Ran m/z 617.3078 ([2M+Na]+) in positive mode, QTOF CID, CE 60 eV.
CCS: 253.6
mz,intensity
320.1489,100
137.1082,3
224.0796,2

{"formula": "C16H19N5O", "fragments": "320.1489 C16H19N5NaO+, 137.1082 C8H13N2+", "rdbe": "10", "smiles": "N(CCCn1nc(C)cc1C)C(=O)c1cn2ccccc2n1"}
